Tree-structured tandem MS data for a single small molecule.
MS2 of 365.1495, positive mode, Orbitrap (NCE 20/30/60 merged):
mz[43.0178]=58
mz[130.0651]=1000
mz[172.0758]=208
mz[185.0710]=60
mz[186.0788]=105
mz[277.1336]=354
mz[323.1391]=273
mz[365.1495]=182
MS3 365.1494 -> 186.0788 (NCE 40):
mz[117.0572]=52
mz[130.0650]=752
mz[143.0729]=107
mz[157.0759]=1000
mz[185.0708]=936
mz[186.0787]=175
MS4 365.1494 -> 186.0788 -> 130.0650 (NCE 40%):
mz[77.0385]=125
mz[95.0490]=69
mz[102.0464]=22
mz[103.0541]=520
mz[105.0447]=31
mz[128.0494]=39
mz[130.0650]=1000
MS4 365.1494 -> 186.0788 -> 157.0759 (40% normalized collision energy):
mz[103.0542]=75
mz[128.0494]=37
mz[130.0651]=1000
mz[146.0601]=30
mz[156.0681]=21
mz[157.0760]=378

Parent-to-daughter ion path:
C21H21N2O4+ -(C10H11O3)-> C11H10N2O+ -(C2H2NO)-> C9H8N+
C21H21N2O4+ -(C10H11O3)-> C11H10N2O+ -(CHO)-> C10H9N2+
Selected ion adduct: [M+H]+. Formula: C21H20N2O4. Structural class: Carboxylic acids and derivatives / Amino acids, peptides, and analogues. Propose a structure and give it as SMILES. CC(=O)c1cn(CC(=O)NC(Cc2ccccc2)C(=O)O)c2ccccc12. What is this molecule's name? EiM08-11072.
